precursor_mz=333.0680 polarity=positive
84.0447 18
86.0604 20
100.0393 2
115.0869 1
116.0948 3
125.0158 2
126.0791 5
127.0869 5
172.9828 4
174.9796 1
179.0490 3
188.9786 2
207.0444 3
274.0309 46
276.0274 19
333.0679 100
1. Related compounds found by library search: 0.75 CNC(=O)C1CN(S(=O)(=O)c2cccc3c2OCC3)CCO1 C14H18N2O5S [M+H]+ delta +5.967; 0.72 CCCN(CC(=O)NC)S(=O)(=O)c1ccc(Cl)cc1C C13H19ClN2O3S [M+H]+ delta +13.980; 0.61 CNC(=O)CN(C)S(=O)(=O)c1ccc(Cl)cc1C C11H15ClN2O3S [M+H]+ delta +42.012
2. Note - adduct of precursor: [M+H]+
3. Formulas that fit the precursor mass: C13H15Cl2FN4O (+0.1 ppm), C13H17ClN2O4S (+2.9 ppm), C17H6F2N6 (-4.4 ppm); 103 CHNOPSFCl formulas within 10 ppm
4. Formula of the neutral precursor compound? C13H17ClN2O4S
5. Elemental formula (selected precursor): C13H18ClN2O4S+
6. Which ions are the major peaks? 274.0309 C11H13ClNO3S+; 86.0604 C4H8NO+; 84.0447 C4H6NO+
7. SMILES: CNC(=O)C1CN(S(=O)(=O)c2cccc(Cl)c2C)CCO1
8. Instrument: Bruker timsTOF Pro 2
9. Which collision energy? 20 eV
10. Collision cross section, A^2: 168.4
